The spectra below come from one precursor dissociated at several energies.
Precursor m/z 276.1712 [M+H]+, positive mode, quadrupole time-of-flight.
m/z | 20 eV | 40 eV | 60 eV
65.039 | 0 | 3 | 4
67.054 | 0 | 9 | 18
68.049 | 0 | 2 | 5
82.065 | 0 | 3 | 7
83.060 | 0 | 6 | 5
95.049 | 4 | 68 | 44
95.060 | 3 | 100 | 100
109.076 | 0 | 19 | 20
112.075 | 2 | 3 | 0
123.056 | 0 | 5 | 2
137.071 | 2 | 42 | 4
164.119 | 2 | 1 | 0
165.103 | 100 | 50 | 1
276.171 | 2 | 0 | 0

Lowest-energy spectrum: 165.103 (C9H13N2O+) on top. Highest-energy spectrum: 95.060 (C5H7N2+) on top.
formula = C15H21N3O2
smiles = Cn1cc(C2OCCCC2NC(=O)C2=CCCC2)cn1
name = N-[(2R,3S)-2-(1-methyl-1H-pyrazol-4-yl)oxan-3-yl]cyclopent-1-ene-1-carboxamide
